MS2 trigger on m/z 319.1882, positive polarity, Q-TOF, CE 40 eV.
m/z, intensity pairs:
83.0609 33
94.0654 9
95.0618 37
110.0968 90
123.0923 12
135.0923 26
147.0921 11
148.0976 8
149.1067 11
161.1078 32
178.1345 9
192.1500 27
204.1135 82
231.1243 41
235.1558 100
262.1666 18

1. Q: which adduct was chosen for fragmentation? [M+H]+
2. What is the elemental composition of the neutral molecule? C15H22N6O2
3. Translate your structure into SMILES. Cc1nonc1C(=O)NCC1CCCN(C)C1c1cncn1C
